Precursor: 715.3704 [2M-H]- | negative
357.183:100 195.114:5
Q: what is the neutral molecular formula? C20H26N2O4. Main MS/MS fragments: 357.183 C20H25N2O4-; 195.114 C10H15N2O2-. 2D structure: O=C(O)C(CNC(=O)C1CC(=O)N(C2CCCC2)C1)Cc1ccccc1. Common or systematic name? 2-benzyl-3-[(1-cyclopentyl-5-oxopyrrolidin-3-yl)formamido]propanoic acid. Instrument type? Bruker timsTOF Pro 2. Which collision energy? 40 eV. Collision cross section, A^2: 265.0.
